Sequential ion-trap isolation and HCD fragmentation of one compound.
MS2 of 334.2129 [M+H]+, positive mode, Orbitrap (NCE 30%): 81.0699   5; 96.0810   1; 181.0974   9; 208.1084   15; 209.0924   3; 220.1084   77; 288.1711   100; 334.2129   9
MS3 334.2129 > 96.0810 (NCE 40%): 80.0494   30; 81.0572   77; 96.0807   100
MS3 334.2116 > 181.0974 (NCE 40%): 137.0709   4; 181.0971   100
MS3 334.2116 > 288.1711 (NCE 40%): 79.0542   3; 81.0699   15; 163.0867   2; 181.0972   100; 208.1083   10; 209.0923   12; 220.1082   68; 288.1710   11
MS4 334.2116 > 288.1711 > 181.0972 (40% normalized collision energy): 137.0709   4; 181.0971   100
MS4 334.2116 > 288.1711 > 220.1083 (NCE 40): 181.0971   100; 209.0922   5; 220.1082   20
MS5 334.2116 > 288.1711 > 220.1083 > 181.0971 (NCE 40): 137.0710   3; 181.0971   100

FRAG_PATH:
C18H28N3O3+ -(C12H18N2O3)-> C6H10N+
C18H28N3O3+ -(C2H6O)-> C16H22N3O2+ -(C5H8)-> C11H14N3O2+ -(C2HN)-> C9H13N2O2+
Q: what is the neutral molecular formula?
C18H27N3O3
Best-matching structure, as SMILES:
CCOC1(C)CCN(C(=O)c2cc(N3CCOCC3)ccn2)CC1
